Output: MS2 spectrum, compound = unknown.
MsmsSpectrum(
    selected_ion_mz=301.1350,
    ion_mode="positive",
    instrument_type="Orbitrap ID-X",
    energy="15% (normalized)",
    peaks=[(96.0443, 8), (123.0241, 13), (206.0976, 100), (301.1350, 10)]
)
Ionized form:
[M+H]+
neutral_monoisotopic_mass:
300.1274
Which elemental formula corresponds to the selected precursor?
C17H18FN2O2+
State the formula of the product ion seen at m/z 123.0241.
C7H4FO+
Chemical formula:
C17H17FN2O2
Functional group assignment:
amide; benzene ring; pyridine; piperidine; aryl fluoride
Structure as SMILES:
O=C(c1ccccc1F)N1CCC(Oc2ccccn2)CC1
